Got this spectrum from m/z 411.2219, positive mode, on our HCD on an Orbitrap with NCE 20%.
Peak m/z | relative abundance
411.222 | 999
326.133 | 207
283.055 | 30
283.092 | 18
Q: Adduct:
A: [M+H]+
Q: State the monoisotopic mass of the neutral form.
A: 410.2140
Q: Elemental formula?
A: C23H30N4OS
Q: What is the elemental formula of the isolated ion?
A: C23H31N4OS+
Q: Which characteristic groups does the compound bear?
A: amide; tertiary amine; thioether; benzene ring; pyridine; piperidine
Q: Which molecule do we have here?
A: N-[2-(PIPERIDIN-1-YL)ETHYL]-4-[6-(THIOMORPHOLIN-4-YL)PYRIDIN-3-YL]BENZAMIDE
Q: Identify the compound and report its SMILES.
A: O=C(NCCN1CCCCC1)c1ccc(-c2ccc(N3CCSCC3)nc2)cc1
